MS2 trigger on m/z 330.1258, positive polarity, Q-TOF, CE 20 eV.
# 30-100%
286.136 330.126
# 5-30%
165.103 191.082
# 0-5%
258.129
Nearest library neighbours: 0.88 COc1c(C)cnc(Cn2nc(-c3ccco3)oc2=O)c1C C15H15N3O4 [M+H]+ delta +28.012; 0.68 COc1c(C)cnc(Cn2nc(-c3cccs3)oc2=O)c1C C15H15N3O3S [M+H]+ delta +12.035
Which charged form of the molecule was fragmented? [M+H]+
Elemental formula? C17H16FN3O3
Best-matching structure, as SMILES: COc1c(C)cnc(Cn2nc(-c3ccc(F)cc3)oc2=O)c1C
